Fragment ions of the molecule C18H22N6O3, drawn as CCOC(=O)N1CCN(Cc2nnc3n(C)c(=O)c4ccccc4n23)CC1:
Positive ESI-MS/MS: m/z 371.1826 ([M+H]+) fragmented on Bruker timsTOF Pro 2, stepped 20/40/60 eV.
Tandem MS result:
+++ (>30%): 171.113. ++ (5-30%): 97.076; 99.092; 143.082; 325.140; 371.183. + (<5%): 70.065; 142.074; 213.077.
CCS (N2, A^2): 197.0
